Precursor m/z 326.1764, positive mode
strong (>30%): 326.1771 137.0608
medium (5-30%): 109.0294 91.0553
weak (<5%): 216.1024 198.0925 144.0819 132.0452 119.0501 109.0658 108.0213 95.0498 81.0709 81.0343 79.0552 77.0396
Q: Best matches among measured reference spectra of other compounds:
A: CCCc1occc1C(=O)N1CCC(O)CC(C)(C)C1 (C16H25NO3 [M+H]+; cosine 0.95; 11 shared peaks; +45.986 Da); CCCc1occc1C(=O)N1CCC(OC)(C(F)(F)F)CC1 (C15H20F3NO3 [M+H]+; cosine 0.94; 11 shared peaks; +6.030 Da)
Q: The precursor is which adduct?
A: [M+H]+
Q: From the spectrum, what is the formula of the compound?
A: C20H23NO3
Q: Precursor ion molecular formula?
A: C20H24NO3+
Q: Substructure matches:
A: amide, benzene ring, furan
Q: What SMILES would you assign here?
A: CCCc1occc1C(=O)N1CC2(CCOCC2)c2ccccc21
Q: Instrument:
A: Bruker timsTOF Pro 2
Q: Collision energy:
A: 20/40/60 eV combined
